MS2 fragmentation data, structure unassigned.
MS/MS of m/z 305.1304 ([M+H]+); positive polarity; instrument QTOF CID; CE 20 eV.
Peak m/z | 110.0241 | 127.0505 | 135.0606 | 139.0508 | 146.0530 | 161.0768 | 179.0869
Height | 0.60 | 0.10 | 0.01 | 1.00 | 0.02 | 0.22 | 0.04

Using [M+H]+, the arithmetic 305.1304 - 1.0073 gives 304.1231 Da for M.
Mass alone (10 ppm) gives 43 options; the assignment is C16H17FN2O3, error +2.6 ppm, RDBE 9.
Peak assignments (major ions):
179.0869 C11H12FO+, loss of C5H6N2O2
161.0768 C11H10F+, loss of C5H8N2O3
127.0505 C5H7N2O2+, loss of C11H11FO
110.0241 C5H4NO2+, loss of C11H14FNO
Product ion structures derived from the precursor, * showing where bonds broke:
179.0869 *CC1CCOC1c1ccc(F)cc1
127.0505 *NC(=O)c1ncoc1C
110.0241 *C(=O)c1ncoc1C
Structure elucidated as Cc1ocnc1C(=O)NCC1CCOC1c1ccc(F)cc1; its formula is C16H17FN2O3.
